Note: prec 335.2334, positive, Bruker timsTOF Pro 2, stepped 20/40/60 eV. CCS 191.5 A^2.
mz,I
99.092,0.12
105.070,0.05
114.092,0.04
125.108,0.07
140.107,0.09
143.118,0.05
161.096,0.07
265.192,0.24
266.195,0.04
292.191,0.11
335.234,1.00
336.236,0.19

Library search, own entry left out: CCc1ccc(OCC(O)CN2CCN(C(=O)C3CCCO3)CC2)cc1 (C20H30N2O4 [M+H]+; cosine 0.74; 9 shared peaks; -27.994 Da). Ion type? [M+H]+. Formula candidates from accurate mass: C19H30N2O3 (+1.4 ppm), C16H31FN2O4 (-2.0 ppm), C15H26N8O (+9.5 ppm); 16 CHNOPSFCl formulas within 10 ppm. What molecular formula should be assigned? C19H30N2O3. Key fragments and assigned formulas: 292.191 C17H26NO3+; 265.192 C15H25N2O2+; 161.096 C11H13O+; 143.118 C7H15N2O+; 140.107 C8H14NO+; 125.108 C7H13N2+; 105.070 C8H9+; 99.092 C5H11N2+. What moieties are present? amide; alcohol; tertiary amine; benzene ring; piperazine. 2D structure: CCc1ccc(OCC(O)CN2CCN(C(=O)C(C)C)CC2)cc1.
